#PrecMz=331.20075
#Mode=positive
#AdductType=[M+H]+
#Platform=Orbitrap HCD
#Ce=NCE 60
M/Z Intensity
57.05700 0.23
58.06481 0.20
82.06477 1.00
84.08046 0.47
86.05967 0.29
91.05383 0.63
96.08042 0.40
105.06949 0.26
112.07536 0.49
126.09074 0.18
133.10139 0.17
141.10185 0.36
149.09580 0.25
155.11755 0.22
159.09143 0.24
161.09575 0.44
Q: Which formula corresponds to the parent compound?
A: C19H26N2O3
Q: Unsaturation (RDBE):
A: 8
Q: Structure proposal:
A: CNC(=O)C1CCN(C(=O)COc2ccc3c(c2)CCCC3)CC1
